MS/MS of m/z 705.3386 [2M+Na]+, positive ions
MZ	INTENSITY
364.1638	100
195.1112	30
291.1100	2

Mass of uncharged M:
341.1739
From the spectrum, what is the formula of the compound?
C19H23N3O3
Which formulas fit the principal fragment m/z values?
364.1638 C19H23N3NaO3+; 195.1112 C8H16N2NaO2+
Elucidated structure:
CNC(=O)CC1(O)CCCN(C(=O)c2ccc(-c3ccccc3)[nH]2)C1
Instrument:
Bruker timsTOF Pro 2
Which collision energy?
20/40/60 eV combined
Collision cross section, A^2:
255.1
